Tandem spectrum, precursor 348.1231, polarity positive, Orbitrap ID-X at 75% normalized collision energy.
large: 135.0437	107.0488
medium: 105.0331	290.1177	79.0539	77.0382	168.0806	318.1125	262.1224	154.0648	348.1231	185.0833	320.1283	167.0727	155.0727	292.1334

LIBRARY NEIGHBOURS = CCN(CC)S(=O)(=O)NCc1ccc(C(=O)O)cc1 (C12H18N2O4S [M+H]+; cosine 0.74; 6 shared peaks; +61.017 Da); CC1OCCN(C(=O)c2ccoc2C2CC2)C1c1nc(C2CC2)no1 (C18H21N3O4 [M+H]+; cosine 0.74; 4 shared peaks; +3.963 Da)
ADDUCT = [M+H]+
NEUTRAL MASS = 347.1158
FORMULA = C21H17NO4
FRAGMENTS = 135.0437 C8H7O2+, 107.0488 C7H7O+, 105.0331 C7H5O+
SMILES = c1cc2c(cc1Cc1cncc(Cc3ccc4c(c3)OCO4)c1)OCO2
